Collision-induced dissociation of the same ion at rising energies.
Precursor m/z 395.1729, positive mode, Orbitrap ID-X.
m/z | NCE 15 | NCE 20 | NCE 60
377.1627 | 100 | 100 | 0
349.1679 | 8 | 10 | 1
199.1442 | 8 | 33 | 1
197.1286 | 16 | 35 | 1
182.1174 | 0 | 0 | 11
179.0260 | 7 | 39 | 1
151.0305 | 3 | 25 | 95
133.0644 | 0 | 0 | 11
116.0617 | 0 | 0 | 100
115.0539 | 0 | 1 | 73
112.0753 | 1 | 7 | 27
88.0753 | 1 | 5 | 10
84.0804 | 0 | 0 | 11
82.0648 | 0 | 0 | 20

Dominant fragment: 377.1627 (C20H26ClN2O3+) at low energy, 116.0617 (C9H8+) at high energy.
1. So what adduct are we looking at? [M+H]+
2. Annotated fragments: 377.1627 C20H26ClN2O3+, 199.1442 C10H19N2O2+, 197.1286 C10H17N2O2+, 182.1174 C10H16NO2+, 179.0260 C10H8ClO+, 151.0305 C9H8Cl+, 133.0644 C9H9O+, 116.0617 C9H8+
3. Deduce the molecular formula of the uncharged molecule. C20H27ClN2O4
4. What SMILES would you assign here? C1CN(C(=O)C(O)(CC)c2cccc(Cl)c2)CCC1C(=O)N1CCOCC1
